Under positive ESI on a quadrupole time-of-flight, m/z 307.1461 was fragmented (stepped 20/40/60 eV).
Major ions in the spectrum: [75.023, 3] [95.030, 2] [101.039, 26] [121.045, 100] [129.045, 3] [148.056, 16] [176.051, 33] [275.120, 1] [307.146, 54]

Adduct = [M+H]+
Formula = C16H19FN2O3
Smiles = COCC1CN(Cc2coc(-c3ccc(F)cc3)n2)CCO1
